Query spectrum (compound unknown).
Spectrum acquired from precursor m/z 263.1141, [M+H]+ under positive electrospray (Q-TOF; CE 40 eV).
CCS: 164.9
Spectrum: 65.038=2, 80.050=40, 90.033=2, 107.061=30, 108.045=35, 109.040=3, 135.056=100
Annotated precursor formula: C12H15N4O3+
Identify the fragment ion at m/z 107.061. C6H7N2+
Determine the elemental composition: C12H14N4O3
Canonical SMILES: CCc1ncncc1C(=O)NC1CCC(=O)NC1=O
